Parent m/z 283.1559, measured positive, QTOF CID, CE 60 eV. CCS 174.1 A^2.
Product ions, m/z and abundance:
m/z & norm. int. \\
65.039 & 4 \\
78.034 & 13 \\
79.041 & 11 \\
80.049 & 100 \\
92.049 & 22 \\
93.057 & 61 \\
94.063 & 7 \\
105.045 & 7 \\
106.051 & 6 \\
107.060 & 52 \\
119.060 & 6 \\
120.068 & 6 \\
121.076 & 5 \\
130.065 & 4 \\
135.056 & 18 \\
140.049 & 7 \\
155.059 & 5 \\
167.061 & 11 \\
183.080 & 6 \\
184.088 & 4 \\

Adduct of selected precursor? [M+H]+
Anyone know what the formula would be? C16H18N4O
Identify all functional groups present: amide, aniline nitrogen, pyridine
Proposed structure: O=C(NCC=C)c1ccc(N(C)Cc2ccncc2)nc1
